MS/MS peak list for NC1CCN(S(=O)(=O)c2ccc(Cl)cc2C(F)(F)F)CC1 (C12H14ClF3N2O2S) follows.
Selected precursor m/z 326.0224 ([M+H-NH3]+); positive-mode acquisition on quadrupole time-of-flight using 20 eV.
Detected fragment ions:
**High, 30-100%** 271.976 [C8H6ClF3NO2S+]
**Mid, 5-30%** 175.988; 242.946; 242.950 [C7H3ClF3O2S+]; 251.973; 253.963; 326.027
**Low, 0-5%** 210.992; 251.965
Ion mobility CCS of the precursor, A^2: 157.2
